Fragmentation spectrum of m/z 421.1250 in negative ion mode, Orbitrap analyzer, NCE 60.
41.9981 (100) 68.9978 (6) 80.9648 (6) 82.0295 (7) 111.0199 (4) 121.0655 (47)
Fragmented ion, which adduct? [M-H]-. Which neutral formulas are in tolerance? C19H22N2O9 (-0.6 ppm), C19H28ClFO5S (-1.7 ppm), C15H21ClF6N4O (+3.5 ppm), C10H22ClF3N10OS (-3.9 ppm), C15H24ClFN6O3S (+4.6 ppm); 111 CHNOPSFCl formulas within 5 ppm. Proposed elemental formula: C19H22N2O9. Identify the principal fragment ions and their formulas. 121.0655 C8H9O-, 68.9978 C3HO2-, 41.9981 CNO-. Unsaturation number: 10. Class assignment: Nucleosides, nucleotides, and analogues / Pyrimidine nucleosides. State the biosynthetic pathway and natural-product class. Carbohydrates; Nucleosides. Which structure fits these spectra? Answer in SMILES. COc1cc(C)c(C(=O)OC2C(CO)OC(n3ccc(=O)[nH]c3=O)C2O)c(OC)c1. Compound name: kipukasin D.
